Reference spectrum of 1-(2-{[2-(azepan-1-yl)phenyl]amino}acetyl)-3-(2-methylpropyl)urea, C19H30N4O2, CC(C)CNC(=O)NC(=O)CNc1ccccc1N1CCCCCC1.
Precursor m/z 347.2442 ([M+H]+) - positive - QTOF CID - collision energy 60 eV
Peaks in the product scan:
(92.050,17) (94.065,17) (106.066,17) (108.069,11) (118.053,22) (119.061,92) (121.076,33) (130.066,41) (131.063,28) (132.069,61) (133.077,100) (145.077,83) (147.092,36) (159.092,20) (187.124,30) (203.155,22)
Ion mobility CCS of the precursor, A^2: 190.7
